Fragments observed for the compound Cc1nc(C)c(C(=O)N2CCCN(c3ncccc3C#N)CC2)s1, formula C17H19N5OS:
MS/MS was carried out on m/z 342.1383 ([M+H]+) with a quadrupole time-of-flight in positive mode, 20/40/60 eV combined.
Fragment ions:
(342.1389, 0.56) C17H20N5OS+, (229.1096, 0.15) C12H13N4O+, (160.0877, 0.02) C9H10N3+, (146.0721, 0.05) C8H8N3+, (140.0173, 1.00) C6H6NOS+, (132.0566, 0.03) C7H6N3+, (112.0225, 0.30) C5H6NS+, (70.9963, 0.05)
